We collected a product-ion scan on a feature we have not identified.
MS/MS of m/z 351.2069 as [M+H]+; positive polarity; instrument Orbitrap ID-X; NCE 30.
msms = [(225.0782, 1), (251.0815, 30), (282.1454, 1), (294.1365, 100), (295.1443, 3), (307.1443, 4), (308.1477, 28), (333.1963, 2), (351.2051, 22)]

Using [M+H]+, the arithmetic 351.2069 - 1.0073 gives 350.1996 Da for M.
Accurate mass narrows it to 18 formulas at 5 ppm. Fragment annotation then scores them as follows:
C22H26N2O2 +0.6 ppm, 82%
C14H27F5N2O2 +1.0 ppm, 82%
C12H24F2N8O2 +1.7 ppm, 82%
C14H30N4O4S +2.4 ppm, 82%
Tie-break: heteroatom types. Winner C22H26N2O2 (+0.6 ppm, RDBE 11); runner-up C14H27F5N2O2 needs more element kinds.
Annotated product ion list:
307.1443 C19H19N2O2+, loss of C3H8
295.1443 C18H19N2O2+, loss of butene (C4H8)
294.1365 C18H18N2O2+, loss of C4H9
251.0815 C15H11N2O2+, loss of C7H16
Which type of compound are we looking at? Benzenoids > Anthracenes > Anthraquinones
It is Solvent blue 35, C22H26N2O2; SMILES string CCCCNc1ccc(NCCCC)c2c1C(=O)c1ccccc1C2=O.
